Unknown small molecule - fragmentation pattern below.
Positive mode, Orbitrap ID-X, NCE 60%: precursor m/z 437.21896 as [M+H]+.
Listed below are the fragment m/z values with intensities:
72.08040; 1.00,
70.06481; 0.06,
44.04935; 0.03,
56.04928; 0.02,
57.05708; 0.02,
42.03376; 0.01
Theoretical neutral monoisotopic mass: 436.2111
Precursor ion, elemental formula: C24H29N4O4+
What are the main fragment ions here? 72.08040 C4H10N+; 70.06481 C4H8N+; 44.04935 C2H6N+
Propose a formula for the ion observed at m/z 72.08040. C4H10N+
Proposed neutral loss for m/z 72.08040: C20H19N3O4
Suggest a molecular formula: C24H28N4O4
Rings/DBs: 13
Substructure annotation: amide; methoxy; tertiary amine; benzene ring; pyrazole
Top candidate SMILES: COc1ccc2c(c1)CC(C(=O)Nc1ccc(-c3cn[nH]c3)cc1OCCN(C)C)CO2
What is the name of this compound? chroman 1
